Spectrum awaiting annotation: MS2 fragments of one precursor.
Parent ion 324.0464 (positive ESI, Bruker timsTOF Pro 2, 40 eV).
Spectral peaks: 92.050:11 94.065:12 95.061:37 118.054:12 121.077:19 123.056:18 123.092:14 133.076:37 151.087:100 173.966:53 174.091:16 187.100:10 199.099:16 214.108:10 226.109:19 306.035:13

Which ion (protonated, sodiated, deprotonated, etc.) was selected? [M+H]+
What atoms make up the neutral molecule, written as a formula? C12H14BrN5O
Elucidated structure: Cn1nccc1C1OCCC1Nc1ncncc1Br
Identified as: 5-bromo-N-[(2S,3S)-2-(1-methyl-1H-pyrazol-5-yl)oxolan-3-yl]pyrimidin-4-amine
